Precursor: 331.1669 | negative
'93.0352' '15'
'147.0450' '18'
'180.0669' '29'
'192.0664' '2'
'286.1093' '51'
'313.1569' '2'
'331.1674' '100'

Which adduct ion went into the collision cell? [M-H]-. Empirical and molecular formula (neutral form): C18H24N2O4. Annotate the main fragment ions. 286.1093 C16H16NO4-; 180.0669 C9H10NO3-; 147.0450 C9H7O2-. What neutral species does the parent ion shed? C2H7N (dimethylamine or ethylamine) to 286.1093. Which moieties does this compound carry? amide; phenol; benzene ring; pyrrolidine. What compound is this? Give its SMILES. CN(C)C(=O)C1CC2OCCC2N1C(=O)CCc1ccccc1O. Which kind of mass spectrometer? Bruker timsTOF Pro 2. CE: 20 eV. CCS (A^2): 175.3.
